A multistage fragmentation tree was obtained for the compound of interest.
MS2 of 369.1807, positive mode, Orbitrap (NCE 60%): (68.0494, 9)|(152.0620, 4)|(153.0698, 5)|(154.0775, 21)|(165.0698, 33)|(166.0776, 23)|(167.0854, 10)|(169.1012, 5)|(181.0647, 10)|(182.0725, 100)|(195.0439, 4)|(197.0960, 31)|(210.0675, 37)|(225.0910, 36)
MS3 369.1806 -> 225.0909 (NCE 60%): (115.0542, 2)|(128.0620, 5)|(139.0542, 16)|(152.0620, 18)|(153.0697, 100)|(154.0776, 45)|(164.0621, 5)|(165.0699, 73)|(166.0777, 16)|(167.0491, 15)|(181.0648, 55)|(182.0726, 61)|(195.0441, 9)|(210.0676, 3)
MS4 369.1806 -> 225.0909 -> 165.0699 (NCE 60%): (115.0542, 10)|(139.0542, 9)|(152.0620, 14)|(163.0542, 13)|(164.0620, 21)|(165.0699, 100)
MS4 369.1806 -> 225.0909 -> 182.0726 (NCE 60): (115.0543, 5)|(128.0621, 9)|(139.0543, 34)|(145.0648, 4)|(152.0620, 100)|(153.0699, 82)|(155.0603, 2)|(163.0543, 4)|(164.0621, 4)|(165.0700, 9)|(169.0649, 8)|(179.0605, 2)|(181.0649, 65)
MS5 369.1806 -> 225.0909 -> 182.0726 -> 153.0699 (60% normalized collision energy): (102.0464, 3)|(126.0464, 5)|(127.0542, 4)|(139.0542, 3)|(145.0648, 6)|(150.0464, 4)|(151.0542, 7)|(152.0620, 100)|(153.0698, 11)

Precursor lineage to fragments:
C21H25N2O4+ -(C6H12N2O2)-> C15H13O2+ -(C2H4O2)-> C13H9+
C21H25N2O4+ -(C6H12N2O2)-> C15H13O2+ -(C2H3O)-> C13H10O+ -(CHO)-> C12H9+
{"adduct": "[M+H]+", "formula": "C21H24N2O4", "smiles": "c1(OC)ccc(-c2ccccc2C)c(C(=O)N2CC(O)C(CC(N)=O)C2)c1"}
